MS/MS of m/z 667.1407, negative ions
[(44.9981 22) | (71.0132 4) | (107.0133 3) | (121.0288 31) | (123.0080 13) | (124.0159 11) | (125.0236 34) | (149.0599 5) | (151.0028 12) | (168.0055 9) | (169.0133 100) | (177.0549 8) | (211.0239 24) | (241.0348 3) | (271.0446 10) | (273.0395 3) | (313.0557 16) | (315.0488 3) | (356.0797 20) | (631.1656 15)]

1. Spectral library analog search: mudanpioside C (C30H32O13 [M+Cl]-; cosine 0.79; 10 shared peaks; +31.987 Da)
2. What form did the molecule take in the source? [M+Cl]-
3. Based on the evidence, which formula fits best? C30H32O15
4. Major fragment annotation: 631.1656 C30H31O15-, 313.0557 C13H13O9-, 211.0239 C9H7O6-, 169.0133 C7H5O5-, 125.0236 C6H5O3-, 123.0080 C6H3O3-, 121.0288 C7H5O2-, 44.9981 CHO2-
5. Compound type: Lipids and lipid-like molecules / Prenol lipids
6. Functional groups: ester; phenol; alcohol; glycoside; benzene ring
7. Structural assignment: CC12CC3(O)OC(O1)C1(COC(=O)c4ccccc4)C3CC21OC1OC(COC(=O)c2cc(O)c(O)c(O)c2)C(O)C(O)C1O
8. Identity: galloylpaeoniflorin
9. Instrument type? Orbitrap ID-X, MSn scans merged into one pseudo-MS2
10. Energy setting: NCE 15/20/40/60 merged
